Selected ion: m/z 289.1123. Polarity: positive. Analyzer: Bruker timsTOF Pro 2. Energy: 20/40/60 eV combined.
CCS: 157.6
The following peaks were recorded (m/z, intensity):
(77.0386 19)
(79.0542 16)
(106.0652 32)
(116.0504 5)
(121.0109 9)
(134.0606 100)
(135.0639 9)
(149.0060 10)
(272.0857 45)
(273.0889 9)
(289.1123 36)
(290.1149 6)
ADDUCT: [M+H]+
FORMULA: C14H16N4OS
SMILES: c1(C)nnc(SCc2cccc(C(N)=O)c2)n1CC=C
NAME: 3-({[5-methyl-4-(prop-2-en-1-yl)-4H-1,2,4-triazol-3-yl]sulfanyl}methyl)benzamide
